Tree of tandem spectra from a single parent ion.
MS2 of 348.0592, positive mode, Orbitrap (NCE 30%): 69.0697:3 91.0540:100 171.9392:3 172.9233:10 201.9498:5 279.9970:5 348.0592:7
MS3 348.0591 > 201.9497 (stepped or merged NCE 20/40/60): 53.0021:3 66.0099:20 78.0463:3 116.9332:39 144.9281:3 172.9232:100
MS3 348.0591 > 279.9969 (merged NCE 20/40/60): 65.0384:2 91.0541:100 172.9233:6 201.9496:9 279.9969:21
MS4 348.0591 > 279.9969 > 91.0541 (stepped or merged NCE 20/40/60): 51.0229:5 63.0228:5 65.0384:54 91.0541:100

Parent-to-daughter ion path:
C17H19BrNO2+ -(C11H14)-> C6H5BrNO2+
C17H19BrNO2+ -(C5H8)-> C12H11BrNO2+ -(C5H4BrNO2)-> C7H7+
1. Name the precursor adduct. [M+H]+
2. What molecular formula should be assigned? C17H18BrNO2
3. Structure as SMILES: O=C(c1ccc(Br)o1)N(Cc1ccccc1)CC1CCC1
